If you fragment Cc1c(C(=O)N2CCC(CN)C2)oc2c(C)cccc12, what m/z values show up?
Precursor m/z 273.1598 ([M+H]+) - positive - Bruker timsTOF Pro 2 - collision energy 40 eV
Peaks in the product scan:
strong (>30%): 173.0606
medium (5-30%): 115.0547 117.0704
weak (<5%): 91.0545 145.0654
